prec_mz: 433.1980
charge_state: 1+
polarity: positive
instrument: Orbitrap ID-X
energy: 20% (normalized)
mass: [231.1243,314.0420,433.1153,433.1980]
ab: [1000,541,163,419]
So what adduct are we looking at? [M+H]+
Possible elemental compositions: C23H24N6O3 (-0.6 ppm), C31H28S (-1.0 ppm), C12H26F6N6O4 (-2.9 ppm), C31H25FO (+4.1 ppm), C18H32F3O6P (+4.3 ppm); 82 CHNOPSFCl formulas within 5 ppm
Which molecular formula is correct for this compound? C23H24N6O3
Precursor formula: C23H25N6O3+
Fragment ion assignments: 231.1243 C12H15N4O+
